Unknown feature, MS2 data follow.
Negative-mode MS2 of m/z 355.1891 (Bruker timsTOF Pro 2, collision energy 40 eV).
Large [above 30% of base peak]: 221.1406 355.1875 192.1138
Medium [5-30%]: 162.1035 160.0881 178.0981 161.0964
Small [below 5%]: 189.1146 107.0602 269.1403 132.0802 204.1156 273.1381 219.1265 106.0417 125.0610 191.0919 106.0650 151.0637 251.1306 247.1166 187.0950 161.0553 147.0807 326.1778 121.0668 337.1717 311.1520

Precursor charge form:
[M-H]-
Assigned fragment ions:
221.1406 C11H17N4O-; 192.1138 C10H14N3O-; 178.0981 C9H12N3O-; 162.1035 C9H12N3-; 160.0881 C9H10N3-
Formula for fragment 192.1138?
C10H14N3O-
So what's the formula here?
C18H24N6O2
What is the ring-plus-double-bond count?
10
Can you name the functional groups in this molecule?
amide, methoxy, pyrrolidine, pyrimidine
Give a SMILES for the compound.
CCc1ncncc1C(=O)N1CC(c2nc(COC)n[nH]2)C(C2CC2)C1
